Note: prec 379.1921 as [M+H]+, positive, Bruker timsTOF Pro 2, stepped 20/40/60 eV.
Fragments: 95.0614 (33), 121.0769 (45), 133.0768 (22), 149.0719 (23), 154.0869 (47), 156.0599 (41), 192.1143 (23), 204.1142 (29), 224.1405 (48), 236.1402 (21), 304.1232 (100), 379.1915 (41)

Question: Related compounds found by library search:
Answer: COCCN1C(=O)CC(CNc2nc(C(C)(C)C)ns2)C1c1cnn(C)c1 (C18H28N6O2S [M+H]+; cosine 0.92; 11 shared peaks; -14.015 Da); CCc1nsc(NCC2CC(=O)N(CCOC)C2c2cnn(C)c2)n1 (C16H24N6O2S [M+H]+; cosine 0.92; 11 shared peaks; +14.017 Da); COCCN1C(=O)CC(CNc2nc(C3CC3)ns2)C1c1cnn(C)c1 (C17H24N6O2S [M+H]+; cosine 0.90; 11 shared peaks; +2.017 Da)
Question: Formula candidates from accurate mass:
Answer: C17H23F5N4 (+1.4 ppm), C17H26N6O2S (+2.7 ppm), C12H26F4N6OS (+6.2 ppm), C19H35ClOS2 (+8.0 ppm); 75 CHNOPSFCl formulas within 10 ppm
Question: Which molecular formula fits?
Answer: C17H26N6O2S
Question: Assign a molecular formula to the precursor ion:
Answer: C17H27N6O2S+
Question: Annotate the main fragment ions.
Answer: 304.1232 C14H18N5OS+; 224.1405 C11H18N3O2+; 204.1142 C11H14N3O+; 192.1143 C10H14N3O+; 156.0599 C6H10N3S+; 154.0869 C8H12NO2+; 121.0769 C7H9N2+; 95.0614 C5H7N2+
Question: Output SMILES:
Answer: COCCN1C(=O)CC(CNc2nc(C(C)C)ns2)C1c1cnn(C)c1
